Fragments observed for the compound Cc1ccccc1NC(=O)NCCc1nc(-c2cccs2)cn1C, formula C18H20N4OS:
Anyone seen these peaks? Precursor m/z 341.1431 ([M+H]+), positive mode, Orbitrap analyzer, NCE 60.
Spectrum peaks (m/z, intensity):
138.0372: 30%, 163.0326: 8%, 177.0484: 10%, 178.0560: 84%, 179.0639: 22%, 191.0638: 100%, 208.0907: 7%, 234.0700: 67%
